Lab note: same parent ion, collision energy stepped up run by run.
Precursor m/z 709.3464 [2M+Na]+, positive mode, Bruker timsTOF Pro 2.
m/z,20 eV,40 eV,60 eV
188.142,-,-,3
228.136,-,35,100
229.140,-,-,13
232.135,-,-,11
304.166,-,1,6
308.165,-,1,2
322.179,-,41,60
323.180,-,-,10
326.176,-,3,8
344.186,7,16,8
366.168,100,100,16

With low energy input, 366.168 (C20H25NNaO4+) is the prominent product ion; with high energy input, 228.136 (C13H19NNaO+) is.
{"fragments": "366.168 C20H25NNaO4+, 232.135 C14H18NO2+, 228.136 C13H19NNaO+", "formula": "C20H25NO4", "smiles": "O=C(O)C1(C(=O)N2CCCC(CO)(Cc3ccccc3)C2)CC=CC1"}
